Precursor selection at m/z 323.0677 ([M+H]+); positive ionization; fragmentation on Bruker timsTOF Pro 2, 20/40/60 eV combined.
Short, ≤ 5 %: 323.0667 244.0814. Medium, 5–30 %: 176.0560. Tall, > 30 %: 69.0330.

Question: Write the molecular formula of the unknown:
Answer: C12H13F3N2O3S
Question: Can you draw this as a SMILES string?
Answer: S(C)(=O)(=O)Nc1ccc(C(F)(F)F)cc1NC(=O)C1CC1
